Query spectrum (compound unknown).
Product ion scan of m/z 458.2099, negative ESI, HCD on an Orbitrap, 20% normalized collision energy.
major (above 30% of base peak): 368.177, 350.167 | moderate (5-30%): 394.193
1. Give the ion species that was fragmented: [M+HCOO]-
2. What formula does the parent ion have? C22H29BN3O7-
3. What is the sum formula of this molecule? C21H28BN3O5
4. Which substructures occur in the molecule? amide; alcohol; benzene ring; pyridine
5. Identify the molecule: Delanzomib
6. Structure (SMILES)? CC(C)CC(NC(=O)C(NC(=O)c1cccc(-c2ccccc2)n1)C(C)O)B(O)O
